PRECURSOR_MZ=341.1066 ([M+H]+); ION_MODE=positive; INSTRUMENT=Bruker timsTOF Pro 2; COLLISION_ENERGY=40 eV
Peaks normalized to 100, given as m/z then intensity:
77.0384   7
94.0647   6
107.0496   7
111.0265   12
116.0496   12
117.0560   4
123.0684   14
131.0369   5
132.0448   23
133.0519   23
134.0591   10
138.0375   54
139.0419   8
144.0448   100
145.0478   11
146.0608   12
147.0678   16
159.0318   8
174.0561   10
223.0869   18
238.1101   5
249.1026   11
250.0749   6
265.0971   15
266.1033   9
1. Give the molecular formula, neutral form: C17H16N4O2S
2. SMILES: COc1cccc(-n2cc(C(=O)Nc3ccc(SC)cc3)nn2)c1
